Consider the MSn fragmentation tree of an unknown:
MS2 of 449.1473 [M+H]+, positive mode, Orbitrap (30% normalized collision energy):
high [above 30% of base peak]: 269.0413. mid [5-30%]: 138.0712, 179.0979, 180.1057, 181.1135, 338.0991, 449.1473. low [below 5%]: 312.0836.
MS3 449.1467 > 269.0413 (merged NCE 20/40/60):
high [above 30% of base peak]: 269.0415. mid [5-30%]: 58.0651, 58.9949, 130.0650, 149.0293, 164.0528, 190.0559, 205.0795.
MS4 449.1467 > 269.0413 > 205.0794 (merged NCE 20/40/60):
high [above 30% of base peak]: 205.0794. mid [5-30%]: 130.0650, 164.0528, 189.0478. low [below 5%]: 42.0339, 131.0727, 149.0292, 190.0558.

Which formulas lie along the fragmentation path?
C21H26FN4O2S2+ -(C10H13FN2)-> C11H13N2O2S2+ -(O2S)-> C11H13N2S+
Q: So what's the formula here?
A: C21H25FN4O2S2
Q: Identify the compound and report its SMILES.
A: Cc1[nH]nc(-c2c(C)sc(C)c2S(=O)(=O)N2CCN(c3ccccc3F)CC2)c1C
Q: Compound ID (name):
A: 1-{[4-(3,4-DIMETHYL-1H-PYRAZOL-5-YL)-2,5-DIMETHYLTHIOPHEN-3-YL]SULFONYL}-4-(2-FLUOROPHENYL)PIPERAZINE
